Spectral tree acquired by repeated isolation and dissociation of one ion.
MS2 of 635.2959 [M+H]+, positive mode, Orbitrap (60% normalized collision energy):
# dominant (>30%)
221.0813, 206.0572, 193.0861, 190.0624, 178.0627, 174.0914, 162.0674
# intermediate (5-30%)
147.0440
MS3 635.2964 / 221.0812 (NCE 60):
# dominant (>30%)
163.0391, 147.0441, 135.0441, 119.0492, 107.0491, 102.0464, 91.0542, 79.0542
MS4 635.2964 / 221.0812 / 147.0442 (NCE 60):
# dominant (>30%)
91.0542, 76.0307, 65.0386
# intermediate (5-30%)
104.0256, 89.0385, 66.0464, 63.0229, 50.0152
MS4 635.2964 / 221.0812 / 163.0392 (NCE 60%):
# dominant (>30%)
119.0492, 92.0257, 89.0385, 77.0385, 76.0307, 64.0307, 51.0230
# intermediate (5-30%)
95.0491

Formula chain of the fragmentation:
C35H43N2O9+, minus C23H30N2O5 gives C12H13O4+, minus C3H6O2 gives C9H7O2+
C35H43N2O9+, minus C23H30N2O5 gives C12H13O4+, minus C3H6O gives C9H7O3+
FORMULA: C35H42N2O9
SMILES: COC(=O)C1C2CC3c4[nH]c5cc(OC)ccc5c4CCN3CC2CC(OC(=O)C=Cc2cc(OC)c(OC)c(OC)c2)C1OC
NAME: rescinnamine
MAIN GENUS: Rauvolfia
